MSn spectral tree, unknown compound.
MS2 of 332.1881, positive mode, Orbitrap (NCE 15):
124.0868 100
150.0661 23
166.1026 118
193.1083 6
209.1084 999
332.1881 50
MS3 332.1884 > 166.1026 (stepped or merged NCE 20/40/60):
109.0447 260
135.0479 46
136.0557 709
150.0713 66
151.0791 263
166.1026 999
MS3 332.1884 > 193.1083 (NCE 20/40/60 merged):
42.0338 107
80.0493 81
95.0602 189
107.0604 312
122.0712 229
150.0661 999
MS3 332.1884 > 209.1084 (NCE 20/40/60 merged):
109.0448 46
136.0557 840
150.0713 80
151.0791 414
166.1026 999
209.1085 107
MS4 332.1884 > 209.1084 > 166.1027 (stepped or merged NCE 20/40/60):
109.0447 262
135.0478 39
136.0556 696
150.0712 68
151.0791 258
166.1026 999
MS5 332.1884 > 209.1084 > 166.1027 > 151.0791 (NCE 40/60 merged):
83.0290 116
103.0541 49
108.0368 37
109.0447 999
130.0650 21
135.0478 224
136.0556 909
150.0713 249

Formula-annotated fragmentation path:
C17H23FN5O+ -(C7H10N4O)-> C10H13FN+
C17H23FN5O+ -(C8H10FN)-> C9H13N4O+
C17H23FN5O+ -(C6H9N3)-> C11H14FN2O+ -(CHNO)-> C10H13FN+ -(CH3)-> C9H10FN+
- Determine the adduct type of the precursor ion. [M+H]+
- Molecular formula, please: C17H22FN5O
- Record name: 1-{1-[2-(dimethylamino)-5-fluorophenyl]ethyl}-3-[(2-methylpyrimidin-4-yl)methyl]urea
- Structure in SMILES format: Cc1nccc(CNC(=O)NC(C)c2cc(F)ccc2N(C)C)n1
